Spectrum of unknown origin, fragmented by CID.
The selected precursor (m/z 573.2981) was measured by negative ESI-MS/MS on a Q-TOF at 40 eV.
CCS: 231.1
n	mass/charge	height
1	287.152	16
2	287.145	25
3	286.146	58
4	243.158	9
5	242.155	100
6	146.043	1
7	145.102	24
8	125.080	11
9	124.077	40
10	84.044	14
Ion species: [2M-H]-
PRECURSOR_FORMULA: C34H41N2O6-
Note: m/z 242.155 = C16H20NO-
Determine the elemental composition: C17H21NO3
IHD? 8
Groups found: carboxylic acid; amide; benzene ring; pyrrolidine
2D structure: Cc1ccccc1C1CC(C)N(C(=O)C2(C(=O)O)CC2)C1
